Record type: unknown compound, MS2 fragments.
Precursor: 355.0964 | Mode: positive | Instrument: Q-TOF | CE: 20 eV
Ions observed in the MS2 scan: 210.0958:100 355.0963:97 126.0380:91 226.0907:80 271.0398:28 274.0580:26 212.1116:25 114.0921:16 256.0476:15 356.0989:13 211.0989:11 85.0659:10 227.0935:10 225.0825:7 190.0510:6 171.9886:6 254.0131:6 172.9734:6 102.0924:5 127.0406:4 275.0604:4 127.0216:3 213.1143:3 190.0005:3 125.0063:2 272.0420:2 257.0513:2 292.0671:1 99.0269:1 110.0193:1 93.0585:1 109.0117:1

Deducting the [M+H]+ adduct from the precursor gives 355.0964 - 1.0073 = 354.0891 Da.
10 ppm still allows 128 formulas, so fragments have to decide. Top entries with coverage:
C11H14F4N6OS +1.5 ppm, 96%
C15H18N2O6S +1.6 ppm, 93%
C13H20F2N2O3S2 +2.2 ppm, 96%
C9H16F5N4O3P +3.1 ppm, 93%
Peak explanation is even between C13H20F2N2O3S2 and C11H14F4N6OS. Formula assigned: C13H20F2N2O3S2 (+2.2 ppm, RDBE 4).
Proposed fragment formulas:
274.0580 C11H16NO3S2+, loss of C2H5F2N
271.0398 C8H13F2N2O2S2+, loss of C5H8O
254.0131 C8H10F2NO2S2+, loss of C5H11NO
171.9886 C6H6NOS2+, loss of C7H15F2NO2
114.0921 C6H12NO+, loss of C7H9F2NO2S2
102.0924 C5H12NO+, loss of C8H9F2NO2S2
85.0659 C5H9O+, loss of C8H12F2N2O2S2
Substructure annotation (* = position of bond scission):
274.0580 *S(=O)(=O)c1ccc(CCNC(=O)C(C)(C)C)s1
271.0398 *NCCc1ccc(S(=O)(=O)NCC(F)F)s1
254.0131 *CCc1ccc(S(=O)(=O)NCC(F)F)s1
114.0921 *CNC(=O)C(C)(C)C
This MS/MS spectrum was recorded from CC(C)(C)C(=O)NCCc1ccc(S(=O)(=O)NCC(F)F)s1, which has the formula C13H20F2N2O3S2.
